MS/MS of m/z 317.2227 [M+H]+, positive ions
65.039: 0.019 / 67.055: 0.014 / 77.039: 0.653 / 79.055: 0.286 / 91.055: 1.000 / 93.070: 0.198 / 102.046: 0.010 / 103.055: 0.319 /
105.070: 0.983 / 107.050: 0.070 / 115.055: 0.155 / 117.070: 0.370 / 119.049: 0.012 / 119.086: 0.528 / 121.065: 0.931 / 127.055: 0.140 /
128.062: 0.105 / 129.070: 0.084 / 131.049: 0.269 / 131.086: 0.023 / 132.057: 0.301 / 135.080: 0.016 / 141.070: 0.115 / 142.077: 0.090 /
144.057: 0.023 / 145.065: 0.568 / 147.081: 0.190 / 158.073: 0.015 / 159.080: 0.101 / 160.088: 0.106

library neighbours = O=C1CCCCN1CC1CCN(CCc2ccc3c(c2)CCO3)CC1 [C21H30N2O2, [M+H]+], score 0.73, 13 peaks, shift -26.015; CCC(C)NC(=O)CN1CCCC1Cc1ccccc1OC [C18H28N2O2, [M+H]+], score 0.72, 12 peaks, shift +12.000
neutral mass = 316.2151
candidate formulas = C19H28N2O2 (+1.1 ppm), C18H33ClO2 (-4.7 ppm), C16H32N2O2S (-9.6 ppm); 12 CHNOPSFCl formulas within 10 ppm
formula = C19H28N2O2
fragments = 145.065 C10H9O+, 121.065 C8H9O+, 119.086 C9H11+, 117.070 C9H9+, 105.070 C8H9+, 103.055 C8H7+, 91.055 C7H7+, 77.039 C6H5+
diagnostic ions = 91.055 = benzyl/tropylium; 77.039 = phenyl
smiles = CC(=O)N1CCC(NCc2ccc(C)cc2OCC2CC2)CC1
instrument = Bruker timsTOF Pro 2
collision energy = 60 eV
ccs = 181.2
